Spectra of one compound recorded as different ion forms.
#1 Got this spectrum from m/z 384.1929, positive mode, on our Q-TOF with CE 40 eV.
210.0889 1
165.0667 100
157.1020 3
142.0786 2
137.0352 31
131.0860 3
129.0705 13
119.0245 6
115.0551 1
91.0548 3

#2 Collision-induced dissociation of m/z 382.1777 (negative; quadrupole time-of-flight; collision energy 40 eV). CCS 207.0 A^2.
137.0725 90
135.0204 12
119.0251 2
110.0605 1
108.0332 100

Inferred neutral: 383.1856 from 384.1929 as [M+H]+; 383.1850 from 382.1777 as [M-H]-
{"formula": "C21H25N3O4", "fragments": "from the [M+H]+ precursor, 165.0667 C8H9N2O2+; 157.1020 C12H13+; 137.0352 C6H5N2O2+; 129.0705 C10H9+; 119.0245 C6H3N2O+", "smiles": "CCn1cc(NC(=O)C(=O)NC(CC2CCOC2)c2ccccc2)ccc1=O"}
